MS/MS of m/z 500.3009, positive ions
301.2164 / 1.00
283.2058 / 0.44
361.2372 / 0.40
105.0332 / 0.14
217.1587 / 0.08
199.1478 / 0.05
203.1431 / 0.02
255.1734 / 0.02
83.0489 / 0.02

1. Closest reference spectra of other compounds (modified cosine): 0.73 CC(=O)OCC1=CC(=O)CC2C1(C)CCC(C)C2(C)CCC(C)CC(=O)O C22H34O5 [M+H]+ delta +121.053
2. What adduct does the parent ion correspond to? [M+NH4]+
3. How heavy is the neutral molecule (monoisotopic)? 482.2668
4. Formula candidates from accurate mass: C29H38O6 (+0.5 ppm), C21H36FN8O2P (-2.5 ppm), C22H40F6O2S (+3.6 ppm), C19H39ClF4N4O3 (+5.0 ppm); 69 CHNOPSFCl formulas within 5 ppm
5. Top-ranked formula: C29H38O6
6. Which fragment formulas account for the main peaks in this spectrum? 361.2372 C22H33O4+, 301.2164 C20H29O2+, 283.2058 C20H27O+, 217.1587 C15H21O+, 199.1478 C15H19+, 105.0332 C7H5O+
7. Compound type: Diterpenoids
8. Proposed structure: CC(=O)OC1C(OC(=O)c2ccccc2)C2C(C)(C)CC(=O)CC2(C)C23CCC(C)(C2)C(O)CC13
9. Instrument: Orbitrap ID-X
10. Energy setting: NCE 20%
